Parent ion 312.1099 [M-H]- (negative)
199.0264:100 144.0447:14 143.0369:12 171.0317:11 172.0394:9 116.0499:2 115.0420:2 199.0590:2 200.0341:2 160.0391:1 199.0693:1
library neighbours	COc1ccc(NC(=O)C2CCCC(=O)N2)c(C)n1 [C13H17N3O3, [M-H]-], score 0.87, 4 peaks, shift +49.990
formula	C15H15N5O3
smiles	n1n[nH]nc1C(=O)c1c(O)c2ccccc2n(CCCC)c1=O
instrument	Orbitrap ID-X
collision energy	NCE 60%
